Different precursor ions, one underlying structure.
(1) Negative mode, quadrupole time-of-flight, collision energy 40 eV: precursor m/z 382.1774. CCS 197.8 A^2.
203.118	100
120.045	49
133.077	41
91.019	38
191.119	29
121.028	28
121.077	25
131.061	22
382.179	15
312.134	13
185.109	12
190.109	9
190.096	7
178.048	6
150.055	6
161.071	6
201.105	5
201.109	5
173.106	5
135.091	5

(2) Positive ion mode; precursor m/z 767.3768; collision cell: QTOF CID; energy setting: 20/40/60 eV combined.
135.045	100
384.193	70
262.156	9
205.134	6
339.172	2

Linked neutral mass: 383.1847 from 382.1774 as [M-H]-; 383.1848 from 767.3768 as [2M+H]+
Q: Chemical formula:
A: C21H25N3O4
Q: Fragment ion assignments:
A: from the [2M+H]+ precursor, 384.193 C21H26N3O4+; 262.156 C14H20N3O2+; 205.134 C12H17N2O+; 135.045 C8H7O2+
Q: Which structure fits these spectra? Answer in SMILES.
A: CCCC(=O)Nc1cccc(NCC(=O)NCc2ccc3c(c2)OCO3)c1C
Q: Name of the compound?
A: N-{3-[({[(1,3-dioxaindan-5-yl)methyl]carbamoyl}methyl)amino]-2-methylphenyl}butanamide
